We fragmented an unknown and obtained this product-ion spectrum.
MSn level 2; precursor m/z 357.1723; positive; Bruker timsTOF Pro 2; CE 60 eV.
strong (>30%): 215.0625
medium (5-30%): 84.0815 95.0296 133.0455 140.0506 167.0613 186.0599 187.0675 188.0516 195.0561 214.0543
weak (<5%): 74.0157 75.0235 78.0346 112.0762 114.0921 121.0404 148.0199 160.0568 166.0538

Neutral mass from [M+H]+: 357.1723 - 1.0073 = 356.1650 Da.
59 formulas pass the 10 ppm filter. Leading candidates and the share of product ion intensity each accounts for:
C10H23F2N8O2P +0.2 ppm, 84%
C19H21FN4O2 +0.5 ppm, 97%
C9H19F3N10O2 +1.6 ppm, 84%
C14H24N6O3S +5.5 ppm, 79%
The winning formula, C19H21FN4O2, shows a +0.5 ppm deviation and RDBE 11.
Fragment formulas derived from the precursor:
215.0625 C12H8FN2O+, loss of C7H14N2O
214.0543 C12H7FN2O+, loss of C7H15N2O
187.0675 C11H8FN2+, loss of C8H14N2O2
186.0599 C11H7FN2+, loss of C8H15N2O2
95.0296 C6H4F+, loss of C13H18N4O2
84.0815 C5H10N+, loss of C14H12FN3O2
Explained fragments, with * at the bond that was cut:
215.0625 *C(=O)c1cccnc1Nc1cccc(F)c1
214.0543 *C(=O)c1cccnc1Nc1cccc(F)c1
187.0675 *c1cccnc1Nc1cccc(F)c1
186.0599 *c1cccnc1Nc1cccc(F)c1
The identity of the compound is CNC(=O)C1(C)CCN(C(=O)c2cccnc2Nc2cccc(F)c2)C1, formula C19H21FN4O2.
